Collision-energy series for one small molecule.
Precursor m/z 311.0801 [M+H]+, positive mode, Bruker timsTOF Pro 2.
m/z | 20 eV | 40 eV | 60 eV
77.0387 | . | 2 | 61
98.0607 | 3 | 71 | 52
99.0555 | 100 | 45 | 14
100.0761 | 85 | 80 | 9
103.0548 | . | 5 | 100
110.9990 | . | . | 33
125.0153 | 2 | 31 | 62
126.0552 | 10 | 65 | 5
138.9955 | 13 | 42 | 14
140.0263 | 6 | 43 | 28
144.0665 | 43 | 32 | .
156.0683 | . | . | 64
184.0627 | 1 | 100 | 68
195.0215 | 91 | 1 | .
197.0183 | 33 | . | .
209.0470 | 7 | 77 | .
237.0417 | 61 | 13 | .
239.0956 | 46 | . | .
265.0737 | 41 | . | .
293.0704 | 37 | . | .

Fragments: 293.0704 C14H14ClN2O3+; 265.0737 C13H14ClN2O2+; 239.0956 C12H16ClN2O+; 237.0417 C11H10ClN2O2+; 209.0470 C10H10ClN2O+; 184.0627 C8H10NO4+; 156.0683 C10H8N2+; 144.0665 C6H10NO3+
Formula: C14H15ClN2O4
Smiles: Clc1ccccc1C1C(=O)NCCN1C(=O)C(C)C(=O)O
Name: 3-[2-(2-chlorophenyl)-3-oxopiperazin-1-yl]-2-methyl-3-oxopropanoic acid
